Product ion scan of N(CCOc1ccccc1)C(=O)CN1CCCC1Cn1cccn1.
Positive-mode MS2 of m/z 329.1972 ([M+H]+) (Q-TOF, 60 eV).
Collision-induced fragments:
137.1082:3[C8H13N2+] 112.0760:2[C6H10NO+] 96.0810:100[C6H10N+] 94.0653:5[C6H8N+] 84.0809:9[C5H10N+] 82.0651:3[C5H8N+] 81.0573:7[C5H7N+] 80.0494:5[C5H6N+] 79.0541:3[C6H7+] 77.0384:3[C6H5+] 69.0699:4[C5H9+] 68.0497:6[C4H6N+]
CCS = 178.8
